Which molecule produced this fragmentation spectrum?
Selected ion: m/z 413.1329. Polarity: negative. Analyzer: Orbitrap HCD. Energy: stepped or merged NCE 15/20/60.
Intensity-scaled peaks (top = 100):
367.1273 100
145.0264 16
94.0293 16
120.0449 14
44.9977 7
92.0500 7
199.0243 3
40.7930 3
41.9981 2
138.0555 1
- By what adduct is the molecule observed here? [M+HCOO]-
- Which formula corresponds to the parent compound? C18H19F3N2O3
- Annotated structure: C(F)(F)(F)c1cccc(C(C)NC(=O)c2ccc(=O)n(CCOC)c2)c1
